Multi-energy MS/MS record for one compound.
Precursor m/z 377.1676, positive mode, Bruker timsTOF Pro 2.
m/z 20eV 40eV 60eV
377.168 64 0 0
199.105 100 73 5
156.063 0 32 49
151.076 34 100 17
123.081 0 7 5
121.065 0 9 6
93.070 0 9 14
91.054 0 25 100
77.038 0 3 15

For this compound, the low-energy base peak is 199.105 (C10H13F2N2+) and the high-energy base peak is 91.054 (C7H7+).
1. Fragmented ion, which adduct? [M+H]+
2. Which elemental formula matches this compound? C20H22F2N2O3
3. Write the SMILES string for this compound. COc1cccc(OC)c1CC(=O)N1CCN(c2c(F)cccc2F)CC1
